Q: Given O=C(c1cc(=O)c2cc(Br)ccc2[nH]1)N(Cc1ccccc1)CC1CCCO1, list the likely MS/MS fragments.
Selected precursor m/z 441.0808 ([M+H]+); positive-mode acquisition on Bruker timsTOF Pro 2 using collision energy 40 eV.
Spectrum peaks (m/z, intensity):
91.055 [100] (C7H7+)
221.956 [8] (C9H5BrNO+)
331.008 [6] (C15H12BrN2O2+)
278.977 [4] (C11H8BrN2O2+)
349.018 [3] (C15H14BrN2O3+)
302.977 [2] (C13H8BrN2O2+)
339.997 [2] (C17H11BrNO2+)
312.003 [2]
Collision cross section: 196.5
